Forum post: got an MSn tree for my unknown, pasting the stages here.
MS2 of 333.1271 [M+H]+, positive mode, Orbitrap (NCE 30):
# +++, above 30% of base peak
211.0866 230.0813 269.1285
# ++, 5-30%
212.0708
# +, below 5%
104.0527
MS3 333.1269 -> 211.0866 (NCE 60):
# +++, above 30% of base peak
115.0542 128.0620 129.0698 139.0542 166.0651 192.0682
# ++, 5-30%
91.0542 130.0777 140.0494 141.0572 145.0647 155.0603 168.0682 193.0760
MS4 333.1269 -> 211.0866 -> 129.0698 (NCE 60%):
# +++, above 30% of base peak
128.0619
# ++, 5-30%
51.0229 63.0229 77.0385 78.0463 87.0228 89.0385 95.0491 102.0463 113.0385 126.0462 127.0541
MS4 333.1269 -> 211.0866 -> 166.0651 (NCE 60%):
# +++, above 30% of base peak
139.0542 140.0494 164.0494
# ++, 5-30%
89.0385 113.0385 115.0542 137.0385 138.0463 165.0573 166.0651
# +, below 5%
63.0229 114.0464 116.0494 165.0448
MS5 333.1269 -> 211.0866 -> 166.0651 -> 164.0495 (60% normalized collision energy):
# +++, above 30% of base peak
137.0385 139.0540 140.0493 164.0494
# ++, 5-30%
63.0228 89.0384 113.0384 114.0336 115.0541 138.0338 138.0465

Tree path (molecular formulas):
C17H21N2O3S+ -(C4H10O2S)-> C13H11N2O+ -(CH3NO)-> C12H8N+ -(H2)-> C12H6N+
Question: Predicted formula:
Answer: C17H20N2O3S
Question: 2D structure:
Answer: Cc1[nH]c(=O)c(C(=O)NC(C)C[S+](C)[O-])cc1-c1ccccc1
